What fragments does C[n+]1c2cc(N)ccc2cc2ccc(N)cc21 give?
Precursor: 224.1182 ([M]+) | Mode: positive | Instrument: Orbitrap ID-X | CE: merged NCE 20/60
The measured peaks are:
> 224.1184: 1.00 (C14H14N3+)
> 182.0840: 0.50
> 209.0949: 0.42 (C13H11N3+)
> 207.0919: 0.03 (C14H11N2+)
